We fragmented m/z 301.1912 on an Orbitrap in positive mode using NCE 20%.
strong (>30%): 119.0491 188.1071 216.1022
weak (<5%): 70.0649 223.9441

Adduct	[M+H]+
Candidate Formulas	C18H24N2O2 (+0.5 ppm), C15H28ClF3 (+2.5 ppm), C13H25ClN6 (+3.3 ppm); 10 CHNOPSFCl formulas within 5 ppm
Formula	C18H24N2O2
Fragments	216.1022 C13H14NO2+; 188.1071 C12H14NO+; 119.0491 C8H7O+
Smiles	Cc1ccc(C(=O)N2CCCC2C(=O)NC2CCCC2)cc1
